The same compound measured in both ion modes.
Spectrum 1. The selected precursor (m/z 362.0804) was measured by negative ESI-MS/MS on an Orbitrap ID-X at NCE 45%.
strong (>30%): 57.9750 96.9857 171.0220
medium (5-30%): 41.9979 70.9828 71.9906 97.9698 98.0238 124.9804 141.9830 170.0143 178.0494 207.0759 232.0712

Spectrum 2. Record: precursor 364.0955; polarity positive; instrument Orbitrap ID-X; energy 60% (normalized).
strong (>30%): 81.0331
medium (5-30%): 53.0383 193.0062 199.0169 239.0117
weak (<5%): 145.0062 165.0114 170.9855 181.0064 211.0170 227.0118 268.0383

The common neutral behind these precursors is 363.0877 from 362.0804 as [M-H]-; 363.0882 from 364.0955 as [M+H]+.
Formula: C16H17N3O5S. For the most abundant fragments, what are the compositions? from the [M+H]+ precursor, 239.0117 C9H7N2O4S+, 199.0169 C7H7N2O3S+, 193.0062 C8H5N2O2S+, 81.0331 C5H5O+, 53.0383 C4H5+. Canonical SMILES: CCOC(=O)c1csc(NC(=O)C2CC(=O)N(Cc3ccco3)C2)n1.
